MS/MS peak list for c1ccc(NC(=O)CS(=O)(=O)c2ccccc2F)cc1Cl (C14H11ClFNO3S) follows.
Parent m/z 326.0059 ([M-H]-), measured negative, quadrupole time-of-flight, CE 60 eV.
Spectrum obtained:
93.034(33%);103.957(21%) C2O3S-;106.996(21%) C6H3S-;115.019(80%) C8H3O-;125.995(14%);126.011(16%) C6H5ClN-;135.025(100%)
Ion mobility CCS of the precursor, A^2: 169.7
